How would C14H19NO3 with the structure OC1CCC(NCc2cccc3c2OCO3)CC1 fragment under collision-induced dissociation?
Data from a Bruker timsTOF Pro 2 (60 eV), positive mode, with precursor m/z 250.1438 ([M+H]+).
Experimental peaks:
77.0390 100 "C6H5+"
135.0447 42 "C8H7O2+"
105.0343 37 "C7H5O+"
79.0549 19 "C6H7+"
